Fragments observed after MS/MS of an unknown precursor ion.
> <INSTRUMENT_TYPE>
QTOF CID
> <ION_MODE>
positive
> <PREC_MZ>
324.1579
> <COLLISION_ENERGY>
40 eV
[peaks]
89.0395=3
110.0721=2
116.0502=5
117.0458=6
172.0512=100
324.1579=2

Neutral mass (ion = [M+H]+): 324.1579 - 1.0073 = 323.1506 Da.
We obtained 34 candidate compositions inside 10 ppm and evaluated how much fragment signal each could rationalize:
C13H18FN7O2 +0.1 ppm, 100%
C14H22N5O2P -1.5 ppm, 100%
C16H17N7O +3.6 ppm, 100%
C20H21NO3 -4.7 ppm, 95%
C13H21N7OS -6.8 ppm, 100%
Tie-break: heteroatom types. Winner C16H17N7O (+3.6 ppm, RDBE 12); runner-up C13H18FN7O2 needs more element kinds.
What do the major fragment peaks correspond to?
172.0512 C9H6N3O+, loss of C7H12N4
117.0458 C7H5N2+, loss of C9H13N5O
Substructures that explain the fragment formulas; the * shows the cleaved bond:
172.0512 *C(=O)c1cnn(-c2ccccc2)n1
Identified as CCc1nnc2n1CCN(C(=O)c1cnn(-c3ccccc3)n1)C2 (molecular formula C16H17N7O).
